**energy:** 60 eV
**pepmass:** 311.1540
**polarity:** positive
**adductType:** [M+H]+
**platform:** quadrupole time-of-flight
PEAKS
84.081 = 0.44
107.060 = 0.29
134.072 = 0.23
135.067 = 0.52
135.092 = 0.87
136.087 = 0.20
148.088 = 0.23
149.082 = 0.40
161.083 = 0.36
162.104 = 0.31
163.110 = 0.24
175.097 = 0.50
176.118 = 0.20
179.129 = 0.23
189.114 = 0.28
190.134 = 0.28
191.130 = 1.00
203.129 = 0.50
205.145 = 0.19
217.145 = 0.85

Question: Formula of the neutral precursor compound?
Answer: C14H22N4O2S
Question: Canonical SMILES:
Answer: CC1CN(c2cc(N3CCCCC3)ncn2)CCS1(=O)=O
